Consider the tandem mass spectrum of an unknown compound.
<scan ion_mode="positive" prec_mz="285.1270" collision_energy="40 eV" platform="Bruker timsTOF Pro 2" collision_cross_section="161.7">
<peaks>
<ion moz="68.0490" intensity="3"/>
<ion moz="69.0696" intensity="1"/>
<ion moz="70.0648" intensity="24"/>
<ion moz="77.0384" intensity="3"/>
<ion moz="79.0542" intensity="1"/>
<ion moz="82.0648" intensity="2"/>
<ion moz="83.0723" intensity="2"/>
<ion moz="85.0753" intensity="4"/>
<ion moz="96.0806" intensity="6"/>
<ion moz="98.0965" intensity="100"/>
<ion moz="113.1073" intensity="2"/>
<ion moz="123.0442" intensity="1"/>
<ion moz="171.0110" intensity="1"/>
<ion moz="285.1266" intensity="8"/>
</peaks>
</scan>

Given [M+H]+, one obtains M = 285.1270 - 1.0073 = 284.1197 Da.
32 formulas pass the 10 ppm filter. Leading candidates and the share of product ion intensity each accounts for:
C11H14F2N6O 0.0 ppm, 100%
C13H20N2O3S +0.9 ppm, 100%
C13H18ClFN4 -2.4 ppm, 100%
Explained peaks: C13H20N2O3S ties C11H14F2N6O. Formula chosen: C13H20N2O3S (+0.9 ppm, RDBE 5).
Fragment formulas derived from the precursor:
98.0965 C6H12N+, loss of C7H9NO3S
96.0806 C6H10N+, loss of C7H11NO3S
85.0753 C4H9N2+, loss of C9H12O3S
77.0384 C6H5+, loss of C7H16N2O3S; phenyl
70.0648 C4H8N+, loss of C9H13NO3S
Pieces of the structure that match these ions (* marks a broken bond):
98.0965 *C1CCN(C)CC1
96.0806 *C1CCN(C)CC1
77.0384 *c1ccccc1*
Our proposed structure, COc1ccccc1S(=O)(=O)NC1CCN(C)CC1, matches the formula C13H20N2O3S.
